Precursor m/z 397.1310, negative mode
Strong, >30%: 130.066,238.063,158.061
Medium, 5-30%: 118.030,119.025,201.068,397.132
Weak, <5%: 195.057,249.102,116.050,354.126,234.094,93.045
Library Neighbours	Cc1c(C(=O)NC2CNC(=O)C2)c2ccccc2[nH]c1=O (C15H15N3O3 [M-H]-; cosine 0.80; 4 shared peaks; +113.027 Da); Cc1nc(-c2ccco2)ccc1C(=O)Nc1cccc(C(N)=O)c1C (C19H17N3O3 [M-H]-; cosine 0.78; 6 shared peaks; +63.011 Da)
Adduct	[M-H]-
Formula	C23H18N4O3
Precursor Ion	C23H17N4O3-
Groups	amide; benzene ring; pyridine
Smiles	Cc1ccc(-c2ocnc2C(=O)Nc2cccc(C(=O)Nc3ccccn3)c2)cc1
Instrument	Bruker timsTOF Pro 2
Collision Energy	40 eV
Ccs	204.8
